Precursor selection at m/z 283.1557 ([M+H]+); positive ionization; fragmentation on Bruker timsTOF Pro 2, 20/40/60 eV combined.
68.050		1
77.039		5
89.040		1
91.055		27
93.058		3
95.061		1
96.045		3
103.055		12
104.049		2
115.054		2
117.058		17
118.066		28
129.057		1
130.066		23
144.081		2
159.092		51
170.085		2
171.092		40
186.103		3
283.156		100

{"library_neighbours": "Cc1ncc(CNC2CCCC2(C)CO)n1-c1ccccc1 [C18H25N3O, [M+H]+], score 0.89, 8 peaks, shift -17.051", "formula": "C16H18N4O", "fragments": "186.103 C11H12N3+; 171.092 C11H11N2+; 159.092 C10H11N2+; 77.039 C6H5+", "diagnostic_ions": "77.039 = phenyl", "smiles": "Cc1nocc1CNCc1cnc(C)n1-c1ccccc1"}
